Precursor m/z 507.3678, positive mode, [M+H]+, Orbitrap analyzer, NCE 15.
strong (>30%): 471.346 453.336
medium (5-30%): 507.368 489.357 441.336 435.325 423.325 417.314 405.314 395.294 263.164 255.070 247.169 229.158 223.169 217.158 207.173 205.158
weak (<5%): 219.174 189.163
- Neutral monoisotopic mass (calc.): 506.3607
- Precursor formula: C30H51O6+
- Label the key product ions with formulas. 471.346 C30H47O4+, 453.336 C30H45O3+, 435.325 C30H43O2+
- Peak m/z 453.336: C30H45O3+
- What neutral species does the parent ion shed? H4O2 (two waters) to 471.346
- Assigned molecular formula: C30H50O6
- Count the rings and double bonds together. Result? 6
- Name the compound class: Prenol lipids
- Pathway/superclass/class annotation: Terpenoids > Triterpenoids > Oleanane triterpenoids
- Detected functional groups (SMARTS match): alcohol
- Which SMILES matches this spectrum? CC1(C)CC2C3=CCC4C5(C)CCC(O)C(C)(CO)C5CCC4(C)C3(C)CC(O)C2(CO)C(O)C1O
- Occurs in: Gymnema sylvestre, Camellia sasanqua, Camellia oleifera, Aesculus indica and others
